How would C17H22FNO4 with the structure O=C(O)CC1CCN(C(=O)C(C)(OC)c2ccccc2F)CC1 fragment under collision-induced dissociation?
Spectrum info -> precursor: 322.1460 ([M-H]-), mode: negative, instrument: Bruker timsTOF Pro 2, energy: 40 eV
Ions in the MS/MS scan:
#1 176.0712 = 100 C10H10NO2-
#2 144.0450 = 54 C9H6NO-
#3 146.0609 = 43 C9H8NO-
#4 145.0526 = 27
#5 226.1230 = 8 C15H16NO-
#6 322.1456 = 5 C17H21FNO4-
#7 158.0603 = 5 C10H8NO-
#8 131.0366 = 4
#9 95.0296 = 4 C6H4F-
#10 198.0914 = 4 C13H12NO-
#11 146.0249 = 4
#12 137.0400 = 3
#13 130.0650 = 3 C9H8N-
#14 211.1011 = 2 C11H14FNO2-
